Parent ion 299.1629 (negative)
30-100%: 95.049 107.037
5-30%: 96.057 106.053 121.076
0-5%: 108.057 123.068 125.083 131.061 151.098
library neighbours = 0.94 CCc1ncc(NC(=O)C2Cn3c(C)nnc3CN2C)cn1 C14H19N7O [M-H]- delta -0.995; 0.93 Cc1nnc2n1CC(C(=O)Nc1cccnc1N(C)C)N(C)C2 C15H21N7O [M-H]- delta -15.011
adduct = [M-H]-
formula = C15H20N6O
fragments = 123.068 C5H7N4-; 121.076 C7H9N2-; 108.057 C5H6N3-; 107.037 C4H3N4-; 106.053 C6H6N2-; 96.057 C4H6N3-
smiles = CCc1cnccc1NC(=O)C1Cn2c(C)nnc2CN1C
instrument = Bruker timsTOF Pro 2
collision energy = 60 eV
ccs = 173.5
